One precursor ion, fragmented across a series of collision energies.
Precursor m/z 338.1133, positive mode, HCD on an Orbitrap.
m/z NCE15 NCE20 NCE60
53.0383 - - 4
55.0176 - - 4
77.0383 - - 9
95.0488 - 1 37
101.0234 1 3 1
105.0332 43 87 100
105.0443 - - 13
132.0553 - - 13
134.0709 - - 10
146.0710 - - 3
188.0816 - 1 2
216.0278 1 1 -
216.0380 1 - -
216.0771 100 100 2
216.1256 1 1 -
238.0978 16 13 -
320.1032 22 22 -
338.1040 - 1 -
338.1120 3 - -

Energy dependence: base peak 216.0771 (C11H10N3O2+) at low CE -> 105.0332 (C7H5O+) at high CE.
Precursor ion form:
[M+H]+
From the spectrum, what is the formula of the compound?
C18H15N3O4
Structure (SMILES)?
O=C(O)CCC(=O)Nc1ccc2c(cnn2C(=O)c2ccccc2)c1
